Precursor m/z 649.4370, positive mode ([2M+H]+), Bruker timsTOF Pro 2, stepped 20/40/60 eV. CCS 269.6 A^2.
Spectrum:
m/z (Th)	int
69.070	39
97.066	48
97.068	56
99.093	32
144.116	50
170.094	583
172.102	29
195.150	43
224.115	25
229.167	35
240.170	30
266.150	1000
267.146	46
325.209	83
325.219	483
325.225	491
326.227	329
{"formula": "C16H28N4O3", "smiles": "CCCNC(=O)NC(=O)CN1CCN(C(=O)C2CCCC2)CC1", "name": "1-[2-(4-cyclopentanecarbonylpiperazin-1-yl)acetyl]-3-propylurea"}
